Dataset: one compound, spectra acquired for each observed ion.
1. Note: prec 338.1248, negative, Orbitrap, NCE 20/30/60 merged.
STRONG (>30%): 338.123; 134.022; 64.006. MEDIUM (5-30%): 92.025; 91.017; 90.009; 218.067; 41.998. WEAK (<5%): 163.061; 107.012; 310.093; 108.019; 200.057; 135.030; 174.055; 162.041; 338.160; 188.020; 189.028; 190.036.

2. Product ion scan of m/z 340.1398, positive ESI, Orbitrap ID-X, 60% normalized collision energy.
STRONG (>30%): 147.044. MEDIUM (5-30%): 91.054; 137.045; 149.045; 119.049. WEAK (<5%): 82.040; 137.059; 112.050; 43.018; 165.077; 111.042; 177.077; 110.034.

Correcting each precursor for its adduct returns 339.1321 from 338.1248 as [M-H]-; 339.1325 from 340.1398 as [M+H]+.
1. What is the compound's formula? C17H17N5O3
2. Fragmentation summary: from the [M+H]+ precursor, 149.045 C6H5N4O+; 147.044 C9H7O2+; 137.045 C5H5N4O+; 119.049 C8H7O+; 91.054 C7H7+
3. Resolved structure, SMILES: c1cc(C(=O)NCc2nnc3c(OCC)nccn23)ccc1C(C)=O
